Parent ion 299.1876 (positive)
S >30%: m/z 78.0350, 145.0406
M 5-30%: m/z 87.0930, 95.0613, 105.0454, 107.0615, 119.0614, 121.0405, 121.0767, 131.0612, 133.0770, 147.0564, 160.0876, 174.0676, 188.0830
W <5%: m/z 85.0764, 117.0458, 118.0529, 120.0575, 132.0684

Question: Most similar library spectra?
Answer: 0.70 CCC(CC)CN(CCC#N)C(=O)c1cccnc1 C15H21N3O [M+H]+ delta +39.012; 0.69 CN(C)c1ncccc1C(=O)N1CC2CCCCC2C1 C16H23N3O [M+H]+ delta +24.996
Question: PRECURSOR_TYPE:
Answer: [M+H]+
Question: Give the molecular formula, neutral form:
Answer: C17H22N4O
Question: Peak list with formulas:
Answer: 188.0830 C10H10N3O+; 160.0876 C9H10N3+; 147.0564 C8H7N2O+; 145.0406 C8H5N2O+; 119.0614 C7H7N2+; 95.0613 C5H7N2+; 87.0930 C4H11N2+; 78.0350 C5H4N+
Question: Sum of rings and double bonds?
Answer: 9
Question: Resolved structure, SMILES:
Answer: O=c1cc(N2CCN(C3CCCC3)CC2)nc2ccccn12
Question: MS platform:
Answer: Bruker timsTOF Pro 2
Question: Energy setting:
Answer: 60 eV
Question: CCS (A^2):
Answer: 175.1
